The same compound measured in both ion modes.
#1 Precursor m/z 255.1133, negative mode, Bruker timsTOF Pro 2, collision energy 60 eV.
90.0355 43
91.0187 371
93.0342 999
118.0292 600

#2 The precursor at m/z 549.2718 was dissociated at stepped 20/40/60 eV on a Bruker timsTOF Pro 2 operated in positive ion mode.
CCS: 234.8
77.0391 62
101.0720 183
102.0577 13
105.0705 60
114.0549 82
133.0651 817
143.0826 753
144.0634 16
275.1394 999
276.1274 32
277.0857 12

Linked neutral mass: 274.1311 from 255.1133 as [M-H-H2O]-; 274.1323 from 549.2718 as [2M+H]+
Formula	C15H18N2O3
Fragments	from the [2M+H]+ precursor, 275.1394 C15H19N2O3+, 143.0826 C6H11N2O2+, 133.0651 C9H9O+, 114.0549 C5H8NO2+, 101.0720 C4H9N2O+
Smiles	CC(=O)N1CC(C(=O)NC2CCc3c(O)cccc32)C1
